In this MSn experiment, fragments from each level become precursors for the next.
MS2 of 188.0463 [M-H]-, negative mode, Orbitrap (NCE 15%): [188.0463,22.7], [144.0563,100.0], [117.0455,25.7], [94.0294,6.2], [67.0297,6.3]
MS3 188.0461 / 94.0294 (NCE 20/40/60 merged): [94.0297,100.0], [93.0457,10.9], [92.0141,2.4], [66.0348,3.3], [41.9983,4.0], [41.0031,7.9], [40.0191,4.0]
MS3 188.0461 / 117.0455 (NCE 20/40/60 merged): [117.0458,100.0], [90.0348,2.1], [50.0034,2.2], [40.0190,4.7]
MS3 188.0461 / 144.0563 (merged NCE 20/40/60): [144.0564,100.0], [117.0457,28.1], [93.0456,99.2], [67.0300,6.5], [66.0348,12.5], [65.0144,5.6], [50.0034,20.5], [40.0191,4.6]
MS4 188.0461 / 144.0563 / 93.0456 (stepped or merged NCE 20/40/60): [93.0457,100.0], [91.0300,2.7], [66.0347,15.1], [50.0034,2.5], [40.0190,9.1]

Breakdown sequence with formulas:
C9H6N3O2-, minus C4H2N2O gives C5H4NO-
C9H6N3O2-, minus CO2 gives C8H6N3-, minus C3HN gives C5H5N2-
formula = C9H7N3O2
smiles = O=C(O)c1ccnc(-n2cccn2)c1
name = 2-(1H-Pyrazol-1-yl)isonicotinic acid
